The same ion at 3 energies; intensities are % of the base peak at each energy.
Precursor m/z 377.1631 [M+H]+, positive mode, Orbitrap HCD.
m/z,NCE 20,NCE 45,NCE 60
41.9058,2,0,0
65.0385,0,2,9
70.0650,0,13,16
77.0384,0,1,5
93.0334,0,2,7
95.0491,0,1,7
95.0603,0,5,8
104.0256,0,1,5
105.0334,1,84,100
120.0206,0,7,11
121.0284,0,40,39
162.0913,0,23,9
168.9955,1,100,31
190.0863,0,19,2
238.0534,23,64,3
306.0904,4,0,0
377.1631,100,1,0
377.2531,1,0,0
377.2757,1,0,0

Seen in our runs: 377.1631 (C18H25N4O3S+) tops the low-energy scan, 105.0334 (C7H5O+) tops the high-energy scan.
Formula: C18H24N4O3S
Smiles: Cn1cc(CCCNC(=O)c2cccc(S(=O)(=O)N3CCCC3)c2)cn1
